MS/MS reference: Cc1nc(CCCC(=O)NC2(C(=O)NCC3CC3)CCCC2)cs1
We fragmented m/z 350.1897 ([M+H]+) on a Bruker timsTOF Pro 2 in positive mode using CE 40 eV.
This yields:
Product m/z    Int.
84.0811        2
112.0223       3
140.0537       35
167.0645       5
168.0483       100
